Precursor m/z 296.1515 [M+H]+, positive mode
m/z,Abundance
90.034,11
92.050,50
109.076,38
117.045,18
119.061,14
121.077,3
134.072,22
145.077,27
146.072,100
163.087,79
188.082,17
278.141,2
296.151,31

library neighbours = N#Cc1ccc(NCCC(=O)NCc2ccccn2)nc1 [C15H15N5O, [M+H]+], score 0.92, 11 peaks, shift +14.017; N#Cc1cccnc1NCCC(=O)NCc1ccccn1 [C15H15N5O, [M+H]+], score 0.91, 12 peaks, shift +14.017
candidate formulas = C14H22N3O2P (-2.5 ppm), C16H17N5O (+3.1 ppm), C16H25NS2 (+4.7 ppm); 20 CHNOPSFCl formulas within 10 ppm
formula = C16H17N5O
fragments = 163.087 C9H11N2O+, 146.072 C8H8N3+, 92.050 C6H6N+
smiles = Cc1ccc(C#N)c(NCCC(=O)NCc2ccccn2)n1
instrument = Bruker timsTOF Pro 2
collision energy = stepped 20/40/60 eV
ccs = 174.1
